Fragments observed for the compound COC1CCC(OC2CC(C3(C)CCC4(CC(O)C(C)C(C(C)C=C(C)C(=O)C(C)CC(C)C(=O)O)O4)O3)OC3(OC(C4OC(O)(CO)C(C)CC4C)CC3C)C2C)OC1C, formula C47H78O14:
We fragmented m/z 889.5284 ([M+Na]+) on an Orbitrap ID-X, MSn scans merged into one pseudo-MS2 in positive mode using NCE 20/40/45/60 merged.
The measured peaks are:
intense, >30%: 263.1253 [C13H20NaO4+],293.1732 [C15H26NaO4+],275.1636 [C17H23O3+],447.2364 [C23H36NaO7+],321.1676 [C16H26NaO5+],234.1230 [C12H19NaO3+],491.2615,429.2264,473.2477
